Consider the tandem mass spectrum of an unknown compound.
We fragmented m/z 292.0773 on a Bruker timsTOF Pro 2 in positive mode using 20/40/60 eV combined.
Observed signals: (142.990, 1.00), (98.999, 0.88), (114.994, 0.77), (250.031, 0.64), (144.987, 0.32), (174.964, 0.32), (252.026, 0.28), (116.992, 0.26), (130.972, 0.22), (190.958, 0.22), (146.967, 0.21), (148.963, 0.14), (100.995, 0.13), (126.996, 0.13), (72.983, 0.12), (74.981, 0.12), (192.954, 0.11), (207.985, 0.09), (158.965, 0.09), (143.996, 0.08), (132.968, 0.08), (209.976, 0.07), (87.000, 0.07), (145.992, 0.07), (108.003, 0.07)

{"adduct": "[M+H]+", "neutral_mass": "291.0696", "neutral_losses": "C3H6 (propene) to 250.031", "formula": "C12H18ClNO3S", "name": "5-chloro-2-propoxy-N-propylbenzene-1-sulfonamide", "smiles": "CCCNS(=O)(=O)c1cc(Cl)ccc1OCCC"}
